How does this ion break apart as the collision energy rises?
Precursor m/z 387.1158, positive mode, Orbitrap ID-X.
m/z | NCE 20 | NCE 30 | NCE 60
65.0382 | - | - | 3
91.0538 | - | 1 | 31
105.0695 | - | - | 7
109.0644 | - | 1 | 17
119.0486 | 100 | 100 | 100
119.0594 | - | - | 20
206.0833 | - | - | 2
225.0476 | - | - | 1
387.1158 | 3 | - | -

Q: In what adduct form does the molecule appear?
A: [M+H]+
Q: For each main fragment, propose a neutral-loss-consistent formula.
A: 119.0486 C8H7O+; 91.0538 C7H7+
Q: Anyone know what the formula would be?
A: C23H18N2O2S
Q: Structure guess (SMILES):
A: c1cc(C(=O)CSc2nccn(-c3cccc4ccccc34)c2=O)ccc1C
